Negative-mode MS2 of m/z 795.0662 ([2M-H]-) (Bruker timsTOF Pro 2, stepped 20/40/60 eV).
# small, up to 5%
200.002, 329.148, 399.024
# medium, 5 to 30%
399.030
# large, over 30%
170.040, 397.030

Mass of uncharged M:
398.0371
Formula:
C16H16Cl2N4O2S
Anyone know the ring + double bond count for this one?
10
What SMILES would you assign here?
O=C(Nc1nnc(C2CCCO2)s1)NC1CC1c1c(Cl)cccc1Cl
